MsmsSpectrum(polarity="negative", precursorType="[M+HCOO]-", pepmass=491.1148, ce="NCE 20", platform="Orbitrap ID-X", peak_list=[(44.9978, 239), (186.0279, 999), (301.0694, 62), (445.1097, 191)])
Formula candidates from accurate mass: C22H15F5N4O (0.0 ppm), C22H24ClN2O4P (+0.8 ppm), C20H20FN4O5P (+2.4 ppm), C17H19ClN10OS (+3.0 ppm), C23H19N4O4P (+4.9 ppm); 157 CHNOPSFCl formulas within 5 ppm
Molecular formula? C22H15F5N4O
What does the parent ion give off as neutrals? CH2O2 (formic acid from the adduct) to 445.1097
Unsaturation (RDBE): 15
Give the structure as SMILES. O=C(NCc1ccc(F)cc1F)c1ccc(Cn2c(C(F)(F)F)nc3cccnc32)cc1
Which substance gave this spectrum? N-[(2,4-DIFLUOROPHENYL)METHYL]-4-{[2-(TRIFLUOROMETHYL)-3H-IMIDAZO[4,5-B]PYRIDIN-3-YL]METHYL}BENZAMIDE
